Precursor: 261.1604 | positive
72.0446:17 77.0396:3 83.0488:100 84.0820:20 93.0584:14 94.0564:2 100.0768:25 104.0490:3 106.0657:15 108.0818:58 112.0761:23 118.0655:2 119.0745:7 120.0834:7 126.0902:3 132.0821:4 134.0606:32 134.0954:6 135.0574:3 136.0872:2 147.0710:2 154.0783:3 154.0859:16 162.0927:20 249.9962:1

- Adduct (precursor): [M+H]+
- Monoisotopic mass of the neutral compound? 260.1525
- Predicted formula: C15H20N2O2
- What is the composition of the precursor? C15H21N2O2+
- Identify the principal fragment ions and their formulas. 162.0927 C10H12NO+, 134.0606 C8H8NO+, 112.0761 C6H10NO+, 108.0818 C7H10N+, 100.0768 C5H10NO+, 84.0820 C5H10N+, 83.0488 C5H7O+, 72.0446 C3H6NO+
- Inferred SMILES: CN(C(=O)CCNC(=O)C1CCC1)c1ccccc1
- MS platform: Bruker timsTOF Pro 2
- CE: 40 eV
- Collision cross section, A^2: 164.2
